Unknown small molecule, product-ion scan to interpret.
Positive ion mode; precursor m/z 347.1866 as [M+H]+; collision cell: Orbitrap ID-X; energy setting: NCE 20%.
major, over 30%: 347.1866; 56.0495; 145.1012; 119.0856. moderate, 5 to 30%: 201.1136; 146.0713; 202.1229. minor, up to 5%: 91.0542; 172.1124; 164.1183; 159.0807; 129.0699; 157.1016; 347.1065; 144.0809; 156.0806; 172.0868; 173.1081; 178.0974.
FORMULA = C21H22N4O
SMILES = CCC(C(=O)N1CC(n2cc(-c3ccccc3)nn2)C1)c1ccccc1
